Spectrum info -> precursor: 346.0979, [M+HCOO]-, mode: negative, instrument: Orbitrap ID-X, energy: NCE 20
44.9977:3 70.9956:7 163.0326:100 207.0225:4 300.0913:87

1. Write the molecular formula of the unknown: C14H15N5OS
2. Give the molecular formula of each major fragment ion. 300.0913 C14H14N5OS-
3. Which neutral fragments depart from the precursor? CH2O2 (formic acid from the adduct) to 300.0913
4. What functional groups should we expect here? amide, pyrazole, thiazole
5. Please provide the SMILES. Cc1nc(-n2cccc2)sc1C(=O)NCCn1cccn1
